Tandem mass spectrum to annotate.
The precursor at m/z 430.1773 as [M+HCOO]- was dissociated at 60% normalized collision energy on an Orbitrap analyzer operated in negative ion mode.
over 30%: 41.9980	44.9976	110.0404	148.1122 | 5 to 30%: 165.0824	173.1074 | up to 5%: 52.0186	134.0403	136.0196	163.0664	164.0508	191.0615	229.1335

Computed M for [M+HCOO]-: 430.1773 - 44.9982 = 385.1791
A 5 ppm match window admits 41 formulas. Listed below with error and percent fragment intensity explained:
C14H21F2N9O2 +1.2 ppm, 100%
C19H26F3N3S -2.2 ppm, 100%
C21H24FN3O3 -2.8 ppm, 100%
Candidates C21H24FN3O3 and C14H21F2N9O2 explain the spectrum equally; C21H24FN3O3 is correct (-2.8 ppm, RDBE 11).
Observed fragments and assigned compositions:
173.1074 C11H13N2-, loss of C11H12FNO5
165.0824 C9H10FN2-, loss of C13H15NO5
148.1122 C10H14N-, loss of C12H11FN2O5
110.0404 C6H5FN-, loss of C16H20N2O5
44.9976 CHO2-, loss of C21H24FN3O3
41.9980 CNO-, loss of C21H25FN2O4; cyanate
Note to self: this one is CC(C)(C)c1ccc(NC(=O)NCC2CN(c3ccc(F)cc3)C(=O)O2)cc1, C21H24FN3O3.
